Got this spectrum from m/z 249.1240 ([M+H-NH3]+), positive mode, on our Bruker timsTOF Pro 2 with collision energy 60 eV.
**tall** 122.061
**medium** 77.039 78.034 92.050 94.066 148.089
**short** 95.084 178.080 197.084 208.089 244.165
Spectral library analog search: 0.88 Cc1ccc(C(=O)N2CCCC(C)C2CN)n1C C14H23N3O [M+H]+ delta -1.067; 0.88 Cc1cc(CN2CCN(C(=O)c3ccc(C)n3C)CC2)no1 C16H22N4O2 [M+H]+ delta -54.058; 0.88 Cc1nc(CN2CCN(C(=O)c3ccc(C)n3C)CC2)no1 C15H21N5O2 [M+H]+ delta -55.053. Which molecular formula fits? C13H19N3O3. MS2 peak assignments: 122.061 C7H8NO+; 94.066 C6H8N+; 92.050 C6H6N+; 78.034 C5H4N+; 77.039 C6H5+. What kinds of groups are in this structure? amide, methoxy, pyrrolidine. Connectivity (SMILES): COC1CC(C(N)=O)N(C(=O)c2ccc(C)n2C)C1.
